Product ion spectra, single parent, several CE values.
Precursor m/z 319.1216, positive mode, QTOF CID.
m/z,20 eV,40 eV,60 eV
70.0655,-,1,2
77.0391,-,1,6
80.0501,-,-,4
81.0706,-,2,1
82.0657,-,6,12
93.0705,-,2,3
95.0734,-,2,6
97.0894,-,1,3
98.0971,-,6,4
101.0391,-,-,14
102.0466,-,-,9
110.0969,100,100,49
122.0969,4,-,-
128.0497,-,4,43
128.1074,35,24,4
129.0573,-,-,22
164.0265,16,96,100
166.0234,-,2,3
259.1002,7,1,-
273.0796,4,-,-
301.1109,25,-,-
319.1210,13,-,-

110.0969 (C7H12N+) dominates at low energy and 164.0265 (C9H7ClN+) at high energy.
Q: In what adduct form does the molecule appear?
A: [M+H]+
Q: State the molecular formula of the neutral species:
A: C17H19ClN2O2
Q: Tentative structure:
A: O=C(Cc1c[nH]c2cc(Cl)ccc12)N1CCCC2CC21CO
